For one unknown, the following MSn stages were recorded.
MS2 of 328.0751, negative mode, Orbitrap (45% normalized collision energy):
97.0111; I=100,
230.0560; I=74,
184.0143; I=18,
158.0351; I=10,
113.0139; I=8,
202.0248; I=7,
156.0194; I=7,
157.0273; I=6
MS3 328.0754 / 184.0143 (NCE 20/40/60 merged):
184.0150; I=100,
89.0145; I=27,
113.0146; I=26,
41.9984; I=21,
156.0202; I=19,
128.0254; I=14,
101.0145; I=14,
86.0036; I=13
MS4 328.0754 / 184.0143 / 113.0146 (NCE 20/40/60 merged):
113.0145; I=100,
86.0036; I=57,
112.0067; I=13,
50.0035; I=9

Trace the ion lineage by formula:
C16H14N3O3S-, minus C7H12OS gives C9H2N3O2-, minus C2HNO2 gives C7HN2-
Adduct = [M-H]-
Formula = C16H15N3O3S
Smiles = CCOC(=O)c1cnn2ccc(NC(=O)c3cc(C)cs3)cc12
